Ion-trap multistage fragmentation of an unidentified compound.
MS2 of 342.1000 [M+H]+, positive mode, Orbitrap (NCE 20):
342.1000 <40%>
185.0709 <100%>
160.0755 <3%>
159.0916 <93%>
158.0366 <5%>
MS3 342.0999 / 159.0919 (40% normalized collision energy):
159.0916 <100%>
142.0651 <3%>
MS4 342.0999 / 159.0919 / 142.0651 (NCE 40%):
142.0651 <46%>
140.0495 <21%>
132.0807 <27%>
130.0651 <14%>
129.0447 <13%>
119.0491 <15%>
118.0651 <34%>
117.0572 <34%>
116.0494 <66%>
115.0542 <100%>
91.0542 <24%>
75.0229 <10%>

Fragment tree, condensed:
C18H17ClN3O2+, minus C8H6ClNO2 gives C10H11N2+, minus H3N gives C10H8N+
Formula: C18H16ClN3O2
Class: Organoheterocyclic compounds / Quinolines and derivatives
Smiles: COc1ccc(Cl)cc1NC(=O)Nc1cc(C)nc2ccccc12
